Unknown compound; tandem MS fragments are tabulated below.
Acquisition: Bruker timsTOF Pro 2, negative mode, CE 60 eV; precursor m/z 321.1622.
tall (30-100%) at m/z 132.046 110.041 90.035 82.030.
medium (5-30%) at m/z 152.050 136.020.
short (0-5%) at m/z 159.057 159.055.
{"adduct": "[M-H]-", "formula": "C17H23FN2O3", "smiles": "COC1(C)CC(NC(=O)c2cc(NC(C)=O)ccc2F)C1(C)C", "name": "5-acetamido-2-fluoro-N-(3-methoxy-2,2,3-trimethylcyclobutyl)benzamide"}
